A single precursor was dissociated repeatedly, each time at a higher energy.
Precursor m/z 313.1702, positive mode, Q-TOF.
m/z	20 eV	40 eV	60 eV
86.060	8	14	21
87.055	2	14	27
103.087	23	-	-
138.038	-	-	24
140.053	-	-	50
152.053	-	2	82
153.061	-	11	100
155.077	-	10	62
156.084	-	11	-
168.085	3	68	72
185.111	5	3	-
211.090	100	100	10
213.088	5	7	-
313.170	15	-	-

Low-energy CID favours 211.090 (C10H15N2OS+), whereas high-energy CID favours 153.061 (C8H11NS+).
{"adduct": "[M+H]+", "fragments": "211.090 C10H15N2OS+, 168.085 C9H14NS+, 156.084 C8H14NS+, 155.077 C8H13NS+, 153.061 C8H11NS+, 152.053 C8H10NS+, 140.053 C7H10NS+, 138.038 C7H8NS+", "formula": "C14H24N4O2S", "smiles": "CC(=O)NCCNC(=O)NCCc1nc(C(C)(C)C)cs1"}
